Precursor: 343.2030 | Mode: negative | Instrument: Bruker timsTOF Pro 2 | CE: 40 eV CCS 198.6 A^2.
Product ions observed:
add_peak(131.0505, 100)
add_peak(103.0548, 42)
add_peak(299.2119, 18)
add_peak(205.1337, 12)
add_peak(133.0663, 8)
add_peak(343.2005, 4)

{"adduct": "[M-H]-", "neutral_mass": "344.2100", "precursor_ion": "C20H27N2O3-", "fragments": "299.2119 C19H27N2O-, 205.1337 C12H17N2O-, 133.0663 C9H9O-, 131.0505 C9H7O-, 103.0548 C8H7-", "neutral_losses": "CO2 (carbon dioxide) to 299.2119", "formula": "C20H28N2O3", "rdbe": "8", "groups": "carboxylic acid, amide, tertiary amine, benzene ring, piperazine", "smiles": "c1ccc(C(=O)O)c(CCC(=O)N2CCN(C)CC23CCCCC3)c1", "name": "2-(3-{4-methyl-1,4-diazaspiro[5.5]undecan-1-yl}-3-oxopropyl)benzoic acid"}
